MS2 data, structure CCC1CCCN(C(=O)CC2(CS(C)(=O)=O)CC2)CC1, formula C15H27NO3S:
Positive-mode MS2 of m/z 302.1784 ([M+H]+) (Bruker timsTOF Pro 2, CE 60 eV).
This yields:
69.0702 (14), 81.0008 (19), 83.0726 (11), 84.0809 (37), 96.0807 (13), 98.0598 (22), 98.0967 (100), 109.1016 (12), 112.0763 (12), 112.1124 (50), 126.1281 (25), 128.1435 (55)
Collision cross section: 169.6
